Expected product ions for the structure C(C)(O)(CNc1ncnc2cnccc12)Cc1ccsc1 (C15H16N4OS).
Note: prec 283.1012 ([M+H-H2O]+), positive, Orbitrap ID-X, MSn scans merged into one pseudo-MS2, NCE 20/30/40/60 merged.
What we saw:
137.0417 : 100% C8H9S+ / 97.0106 : 48% C5H5S+ / 283.1013 : 36% C15H15N4S+ / 159.0665 : 24% C8H7N4+ / 58.9950 : 12% / 199.0979 : 9% C11H11N4+
103.0542 : 9% / 132.0558 : 9% C7H6N3+ / 44.9793 : 9% / 77.0385 : 8% / 93.0698 : 8% / 53.0385 : 7% C4H5+
91.0541 : 7% / 147.0663 : 6% C7H7N4+ / 95.0491 : 6% / 78.0337 : 5% / 104.0619 : 4% / 56.0495 : 4% C3H6N+
135.0264 : 4% C8H7S+ / 78.0464 : 4%
